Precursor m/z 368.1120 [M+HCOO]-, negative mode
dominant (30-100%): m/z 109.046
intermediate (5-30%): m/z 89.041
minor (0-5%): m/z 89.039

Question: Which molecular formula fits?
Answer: C17H16F3NO2
Question: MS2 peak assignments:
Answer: 109.046 C7H6F-
Question: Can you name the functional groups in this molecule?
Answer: amide; benzene ring; aryl fluoride
Question: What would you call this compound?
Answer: N-{1-[3-(difluoromethoxy)phenyl]ethyl}-2-(3-fluorophenyl)acetamide
Question: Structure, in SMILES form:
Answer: CC(NC(=O)Cc1cccc(F)c1)c1cccc(OC(F)F)c1
Question: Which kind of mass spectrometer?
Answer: Bruker timsTOF Pro 2
Question: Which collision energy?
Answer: 60 eV
Question: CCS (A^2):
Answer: 179.7
